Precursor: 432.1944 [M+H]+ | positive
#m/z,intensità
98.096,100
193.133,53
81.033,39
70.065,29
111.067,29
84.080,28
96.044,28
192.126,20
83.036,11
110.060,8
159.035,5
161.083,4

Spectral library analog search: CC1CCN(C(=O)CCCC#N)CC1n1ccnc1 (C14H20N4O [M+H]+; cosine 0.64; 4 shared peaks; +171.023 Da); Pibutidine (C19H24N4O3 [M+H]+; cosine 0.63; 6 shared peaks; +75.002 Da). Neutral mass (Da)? 431.1879. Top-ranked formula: C22H29N3O4S. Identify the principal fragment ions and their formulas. 193.133 C11H17N2O+, 98.096 C6H12N+, 81.033 C5H5O+. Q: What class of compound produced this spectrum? Ethers. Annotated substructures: amide; tertiary amine; pyridine; piperidine; furan. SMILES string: O=C(C[S+]([O-])Cc1ccco1)NCC=CCOc1cc(CN2CCCCC2)ccn1. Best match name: lafutidine. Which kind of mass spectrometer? Orbitrap ID-X. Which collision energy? NCE 60%.
